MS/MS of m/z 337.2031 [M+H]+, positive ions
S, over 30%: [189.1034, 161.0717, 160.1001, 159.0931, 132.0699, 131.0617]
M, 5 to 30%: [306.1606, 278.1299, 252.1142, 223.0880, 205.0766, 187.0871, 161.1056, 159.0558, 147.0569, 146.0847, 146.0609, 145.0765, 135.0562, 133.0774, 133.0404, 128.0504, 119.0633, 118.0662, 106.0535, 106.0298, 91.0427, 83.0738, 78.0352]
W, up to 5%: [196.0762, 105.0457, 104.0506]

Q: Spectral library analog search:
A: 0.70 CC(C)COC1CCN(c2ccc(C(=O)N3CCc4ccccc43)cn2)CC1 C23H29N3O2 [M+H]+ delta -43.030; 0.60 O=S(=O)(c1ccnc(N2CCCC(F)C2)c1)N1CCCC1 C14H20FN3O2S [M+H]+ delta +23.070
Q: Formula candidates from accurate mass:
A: C20H24N4O (+2.4 ppm), C19H29ClN2O (-3.0 ppm), C12H28N6O3S (+4.4 ppm), C19H28O5 (+6.4 ppm); 25 CHNOPSFCl formulas within 10 ppm
Q: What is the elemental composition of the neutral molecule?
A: C20H24N4O
Q: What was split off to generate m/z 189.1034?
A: C9H12N2
Q: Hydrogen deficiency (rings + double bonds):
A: 11
Q: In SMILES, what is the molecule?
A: N1(c2ccc(C(=O)N3CCc4ccccc43)cn2)CCCC(NC)C1
Q: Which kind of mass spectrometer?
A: Bruker timsTOF Pro 2
Q: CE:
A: 60 eV
Q: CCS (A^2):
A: 188.2
